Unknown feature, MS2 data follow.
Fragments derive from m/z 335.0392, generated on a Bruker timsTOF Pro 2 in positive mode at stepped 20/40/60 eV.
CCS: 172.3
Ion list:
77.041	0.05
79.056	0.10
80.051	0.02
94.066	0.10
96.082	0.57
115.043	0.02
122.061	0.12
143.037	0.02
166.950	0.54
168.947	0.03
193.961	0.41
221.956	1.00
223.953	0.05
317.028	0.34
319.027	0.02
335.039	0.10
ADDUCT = [M+H]+
NEUTRAL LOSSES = H2O (water) to 317.028
FORMULA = C15H15BrN2O2
SMILES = O=C(c1cc2c(Br)cccc2[nH]1)N1CC(O)C2(CC2)C1
